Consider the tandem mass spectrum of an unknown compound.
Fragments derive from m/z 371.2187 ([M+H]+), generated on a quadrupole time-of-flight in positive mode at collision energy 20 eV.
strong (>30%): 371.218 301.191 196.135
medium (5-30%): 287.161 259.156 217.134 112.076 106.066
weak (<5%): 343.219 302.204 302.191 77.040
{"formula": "C19H26N6O2", "smiles": "CC(C)(C)C(=O)N1CCC(C(=O)Nc2ccc(Cc3nnn[nH]3)cc2)CC1"}
